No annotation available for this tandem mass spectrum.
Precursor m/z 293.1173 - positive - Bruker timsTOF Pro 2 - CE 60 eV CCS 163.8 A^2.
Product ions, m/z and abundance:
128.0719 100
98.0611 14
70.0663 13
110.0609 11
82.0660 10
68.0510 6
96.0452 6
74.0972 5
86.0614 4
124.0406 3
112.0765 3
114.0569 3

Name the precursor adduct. [M+H]+. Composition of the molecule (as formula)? C11H20N2O5S. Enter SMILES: CCN(CC)S(=O)(=O)CC(=O)N1CCC(C(=O)O)C1.
